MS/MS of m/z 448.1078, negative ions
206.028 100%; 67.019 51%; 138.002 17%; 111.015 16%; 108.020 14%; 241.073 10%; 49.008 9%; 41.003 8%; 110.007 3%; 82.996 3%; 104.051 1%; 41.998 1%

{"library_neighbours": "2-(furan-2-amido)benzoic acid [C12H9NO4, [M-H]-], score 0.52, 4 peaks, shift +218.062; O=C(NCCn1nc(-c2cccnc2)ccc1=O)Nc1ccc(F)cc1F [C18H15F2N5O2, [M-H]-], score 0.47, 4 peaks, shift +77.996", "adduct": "[M-H]-", "candidate_formulas": "C17H19F4N5O3S (+1.3 ppm), C22H19N5O4S (-1.6 ppm), C18H28Cl2F3NO2S (-4.3 ppm); 140 CHNOPSFCl formulas within 5 ppm", "formula": "C22H19N5O4S", "fragments": "206.028 C10H8NO2S-, 138.002 C6H4NOS-, 67.019 C4H3O-", "smiles": "Cc1cc(NC(=O)c2ccco2)sc1C(=O)NC(C(=O)Nc1cn[nH]c1)c1ccccc1", "instrument": "Orbitrap ID-X, MSn scans merged into one pseudo-MS2", "collision_energy": "stepped or merged NCE 20/30/40/60"}
